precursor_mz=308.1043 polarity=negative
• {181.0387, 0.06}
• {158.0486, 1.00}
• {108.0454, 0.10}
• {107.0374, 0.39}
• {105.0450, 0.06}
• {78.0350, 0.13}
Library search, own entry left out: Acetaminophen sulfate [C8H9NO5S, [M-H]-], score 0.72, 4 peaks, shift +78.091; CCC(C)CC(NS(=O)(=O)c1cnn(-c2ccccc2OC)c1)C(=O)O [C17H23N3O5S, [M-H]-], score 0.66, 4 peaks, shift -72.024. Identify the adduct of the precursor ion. [M-H]-. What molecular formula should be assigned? C17H15N3O3. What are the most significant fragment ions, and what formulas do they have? 181.0387 C11H5N2O-, 158.0486 C9H6N2O-, 108.0454 C6H6NO-, 107.0374 C6H5NO-, 78.0350 C5H4N-. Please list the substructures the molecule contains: amide; methoxy; benzene ring; pyridine. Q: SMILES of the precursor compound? c1(C)ccc(C(=O)Nc2ccc(OC)c3ncccc23)c(=O)[nH]1. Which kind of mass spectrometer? Bruker timsTOF Pro 2. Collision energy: 60 eV. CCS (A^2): 173.4.
